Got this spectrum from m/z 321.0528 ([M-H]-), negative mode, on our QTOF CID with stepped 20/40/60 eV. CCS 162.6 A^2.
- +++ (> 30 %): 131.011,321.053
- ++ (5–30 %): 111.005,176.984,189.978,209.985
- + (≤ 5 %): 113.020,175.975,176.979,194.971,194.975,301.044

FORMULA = C12H13F3N2O3S
FRAGMENTS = 301.044 C12H11F2N2O3S-; 209.985 C6H3F3NO2S-; 189.978 C6H2F2NO2S-; 131.011 C6H2F3-; 113.020 C6H3F2-; 111.005 C6HF2-
SMILES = O=C1NCCCCC1NS(=O)(=O)c1ccc(F)c(F)c1F
